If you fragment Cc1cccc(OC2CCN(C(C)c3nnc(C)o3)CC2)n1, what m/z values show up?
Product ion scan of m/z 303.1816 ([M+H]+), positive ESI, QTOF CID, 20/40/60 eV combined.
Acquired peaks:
# +++, >30%
110.097 [C7H12N+],219.150 [C13H19N2O+]
# ++, 5-30%
194.129 [C10H16N3O+],153.103 [C8H13N2O+],111.056 [C5H7N2O+],81.070 [C6H9+]
# +, <5%
82.066 [C5H8N+],110.061 [C6H8NO+],84.081 [C5H10N+],79.055 [C6H7+],92.050 [C6H6N+]
